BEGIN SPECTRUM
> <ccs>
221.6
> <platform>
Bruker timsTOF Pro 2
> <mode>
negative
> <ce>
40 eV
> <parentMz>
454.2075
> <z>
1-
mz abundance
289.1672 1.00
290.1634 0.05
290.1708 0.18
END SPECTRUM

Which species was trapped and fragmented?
[M+HCOO]-
Formula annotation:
C22H27N5O3
2D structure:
O=C(Nc1ccc(N2CCOCC2)nc1)C1CCN(C(=O)Nc2ccccc2)CC1
